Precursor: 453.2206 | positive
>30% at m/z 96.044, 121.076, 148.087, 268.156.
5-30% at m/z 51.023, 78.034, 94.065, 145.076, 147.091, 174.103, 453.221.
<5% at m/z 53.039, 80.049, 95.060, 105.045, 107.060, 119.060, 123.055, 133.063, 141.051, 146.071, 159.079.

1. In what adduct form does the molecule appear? [M+H]+
2. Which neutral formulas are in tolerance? C17H36Cl2F2N4O3 (+0.2 ppm), C24H26F2N6O (-0.6 ppm), C23H39ClF2S2 (-3.7 ppm), C23H30F6O2 (-3.7 ppm), C19H34F5O4P (+4.1 ppm); 82 CHNOPSFCl formulas within 5 ppm
3. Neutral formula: C24H26F2N6O
4. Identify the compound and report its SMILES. CC(NC(=O)CCc1ccc(F)c(F)c1)c1cncc(N2CCN(c3ccccn3)CC2)n1
5. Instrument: Orbitrap ID-X, MSn scans merged into one pseudo-MS2
6. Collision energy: NCE 20/40/45/60 merged
